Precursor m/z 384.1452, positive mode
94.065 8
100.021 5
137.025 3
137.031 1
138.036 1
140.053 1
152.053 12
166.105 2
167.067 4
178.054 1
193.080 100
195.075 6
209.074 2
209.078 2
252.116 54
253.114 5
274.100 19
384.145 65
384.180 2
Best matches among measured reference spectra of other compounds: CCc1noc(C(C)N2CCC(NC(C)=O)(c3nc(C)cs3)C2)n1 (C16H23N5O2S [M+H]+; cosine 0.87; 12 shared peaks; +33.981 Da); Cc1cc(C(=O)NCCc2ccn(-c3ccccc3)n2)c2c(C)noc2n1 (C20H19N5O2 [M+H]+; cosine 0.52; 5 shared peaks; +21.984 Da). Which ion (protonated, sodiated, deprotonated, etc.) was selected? [M+Na]+. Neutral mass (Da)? 361.1572. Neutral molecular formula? C17H23N5O2S. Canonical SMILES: CC(=O)NC1(c2nc(C)cs2)CCN(C(C)c2nc(C3CC3)no2)C1. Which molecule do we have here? N-{1-[1-(3-cyclopropyl-1,2,4-oxadiazol-5-yl)ethyl]-3-(4-methyl-1,3-thiazol-2-yl)pyrrolidin-3-yl}acetamide. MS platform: Bruker timsTOF Pro 2. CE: 20/40/60 eV combined. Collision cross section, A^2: 192.4.
